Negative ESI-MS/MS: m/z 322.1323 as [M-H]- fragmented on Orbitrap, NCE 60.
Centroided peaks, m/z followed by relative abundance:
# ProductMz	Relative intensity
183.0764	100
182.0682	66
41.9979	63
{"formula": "C14H18FN5O3", "fragments": "41.9979 CNO-", "smiles": "O=C(NC1CCOCC1)N1CCN(c2ncc(F)cn2)C(=O)C1"}
